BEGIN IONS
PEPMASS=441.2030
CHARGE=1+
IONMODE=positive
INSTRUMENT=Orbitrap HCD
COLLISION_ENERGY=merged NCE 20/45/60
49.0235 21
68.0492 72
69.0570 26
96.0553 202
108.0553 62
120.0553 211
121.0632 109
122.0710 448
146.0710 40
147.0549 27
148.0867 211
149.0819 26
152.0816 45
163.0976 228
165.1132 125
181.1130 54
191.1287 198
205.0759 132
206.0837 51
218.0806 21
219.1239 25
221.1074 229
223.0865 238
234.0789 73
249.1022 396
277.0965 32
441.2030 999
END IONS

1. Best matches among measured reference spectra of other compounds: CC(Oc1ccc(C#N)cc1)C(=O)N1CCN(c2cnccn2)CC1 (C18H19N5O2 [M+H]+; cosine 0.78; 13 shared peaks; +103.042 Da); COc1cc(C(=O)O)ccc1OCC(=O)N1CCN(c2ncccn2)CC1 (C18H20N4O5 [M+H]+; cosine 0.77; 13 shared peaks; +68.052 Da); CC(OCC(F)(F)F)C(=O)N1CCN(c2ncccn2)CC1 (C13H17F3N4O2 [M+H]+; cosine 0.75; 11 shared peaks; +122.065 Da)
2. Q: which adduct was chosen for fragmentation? [M+H]+
3. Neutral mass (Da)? 440.1961
4. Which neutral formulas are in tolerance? C17H33F5N2OS2 (+0.6 ppm), C25H24N6O2 (-0.8 ppm), C19H29ClN6O4 (+4.2 ppm), C15H30F5N4O3P (-4.2 ppm); 86 CHNOPSFCl formulas within 5 ppm
5. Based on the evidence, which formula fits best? C25H24N6O2
6. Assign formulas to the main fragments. 249.1022 C16H13N2O+, 223.0865 C14H11N2O+, 221.1074 C15H13N2+, 163.0976 C8H11N4+, 148.0867 C8H10N3+, 122.0710 C6H8N3+, 120.0553 C6H6N3+, 96.0553 C4H6N3+
7. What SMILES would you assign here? CC(Oc1ccc(-c2cnc3ccccc3n2)cc1)C(=O)N1CCN(c2ncccn2)CC1
8. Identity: 1-[4-(PYRIMIDIN-2-YL)PIPERAZIN-1-YL]-2-[4-(QUINOXALIN-2-YL)PHENOXY]PROPAN-1-ONE
